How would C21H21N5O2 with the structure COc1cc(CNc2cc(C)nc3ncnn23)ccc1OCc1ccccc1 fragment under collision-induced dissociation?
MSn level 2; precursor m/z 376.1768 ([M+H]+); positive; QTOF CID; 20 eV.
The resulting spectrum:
| m/z | rel. int. |
|---|---|
| 91.0545 | 786 |
| 195.0806 | 174 |
| 227.1075 | 572 |
| 240.1243 | 44 |
| 285.1221 | 25 |
| 376.1775 | 999 |
